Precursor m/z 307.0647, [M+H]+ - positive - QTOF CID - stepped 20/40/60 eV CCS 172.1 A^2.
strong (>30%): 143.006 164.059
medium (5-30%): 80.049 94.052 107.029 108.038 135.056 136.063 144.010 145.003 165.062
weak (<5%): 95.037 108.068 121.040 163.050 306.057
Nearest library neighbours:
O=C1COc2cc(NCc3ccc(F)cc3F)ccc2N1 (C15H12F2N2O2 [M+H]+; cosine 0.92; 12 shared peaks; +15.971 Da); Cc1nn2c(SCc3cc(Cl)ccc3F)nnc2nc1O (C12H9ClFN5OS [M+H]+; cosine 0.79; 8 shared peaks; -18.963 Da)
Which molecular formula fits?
C15H12ClFN2O2
Which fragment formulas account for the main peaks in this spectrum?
164.059 C8H8N2O2+, 163.050 C8H7N2O2+, 143.006 C7H5ClF+, 136.063 C7H8N2O+, 108.038 C7H5F+, 107.029 C7H4F+, 94.052 C5H6N2+, 80.049 C5H6N+
Annotated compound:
7-{[(3-chloro-4-fluorophenyl)methyl]amino}-3,4-dihydro-2H-1,4-benzoxazin-3-one
Structure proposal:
c1cc(CNc2ccc3c(c2)OCC(=O)N3)cc(Cl)c1F
